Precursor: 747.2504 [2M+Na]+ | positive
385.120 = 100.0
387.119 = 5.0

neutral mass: 362.1300
formula: C18H22N2O4S
precursor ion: C36H44N4NaO8S2+
instrument: Bruker timsTOF Pro 2
collision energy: 20/40/60 eV combined
ccs: 252.3
